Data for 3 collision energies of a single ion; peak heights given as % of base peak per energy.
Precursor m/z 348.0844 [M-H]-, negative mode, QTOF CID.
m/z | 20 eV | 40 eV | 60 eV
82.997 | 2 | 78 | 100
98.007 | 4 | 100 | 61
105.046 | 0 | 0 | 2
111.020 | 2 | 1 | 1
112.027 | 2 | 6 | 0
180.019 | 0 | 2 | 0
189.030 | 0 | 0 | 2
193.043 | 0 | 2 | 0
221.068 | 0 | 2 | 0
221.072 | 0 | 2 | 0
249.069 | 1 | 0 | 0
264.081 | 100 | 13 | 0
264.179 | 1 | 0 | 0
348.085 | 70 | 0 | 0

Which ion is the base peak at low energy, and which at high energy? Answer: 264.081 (C12H14N3O2S-) and 82.997 (C4H3S-), respectively.
1. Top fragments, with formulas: 264.081 C12H14N3O2S-; 98.007 C4H4NS-; 82.997 C4H3S-
2. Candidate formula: C16H19N3O2S2
3. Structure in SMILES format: Cc1csc(C(NC(=O)C(C)NC(=O)c2cccs2)C2CC2)n1
4. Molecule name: N-[cyclopropyl(4-methyl-1,3-thiazol-2-yl)methyl]-2-[(thiophen-2-yl)formamido]propanamide
